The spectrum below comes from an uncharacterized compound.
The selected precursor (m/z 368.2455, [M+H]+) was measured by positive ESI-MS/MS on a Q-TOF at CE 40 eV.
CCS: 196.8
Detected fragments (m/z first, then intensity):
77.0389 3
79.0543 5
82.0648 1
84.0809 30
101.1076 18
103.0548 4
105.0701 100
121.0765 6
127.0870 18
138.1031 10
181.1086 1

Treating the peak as [M+H]+ leaves a neutral of 368.2455 - 1.0073 = 367.2382 Da.
Note: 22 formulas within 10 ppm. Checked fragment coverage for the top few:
C18H30FN5O2 -0.4 ppm, 100%
C21H29N5O +2.8 ppm, 100%
C18H33N5OS -6.4 ppm, 100%
Fragment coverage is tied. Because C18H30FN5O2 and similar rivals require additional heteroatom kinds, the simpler C21H29N5O is chosen (+2.8 ppm; RDBE 10).
Consistent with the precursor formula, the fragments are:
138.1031 C7H12N3+, loss of C14H18N2O
127.0870 C6H11N2O+, loss of C15H19N3
121.0765 C7H9N2+, loss of C14H21N3O
105.0701 C8H9+, loss of C13H21N5O
103.0548 C8H7+, loss of C13H23N5O
101.1076 C5H13N2+, loss of C16H17N3O
84.0809 C5H10N+, loss of C16H20N4O; tetrahydropyridinium (piperidine type)
79.0543 C6H7+, loss of C15H23N5O
77.0389 C6H5+, loss of C15H25N5O; phenyl
Annotation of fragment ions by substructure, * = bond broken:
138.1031 *NC1CCc2[nH]ncc2C1
127.0870 *C(=O)NC1CCN(*)CC1
121.0765 *C1CCc2[nH]ncc2C1
105.0701 *C(C)c1ccccc1
So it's CC(c1ccccc1)N1CCC(NC(=O)NC2CCc3[nH]ncc3C2)CC1, which fits C21H29N5O.
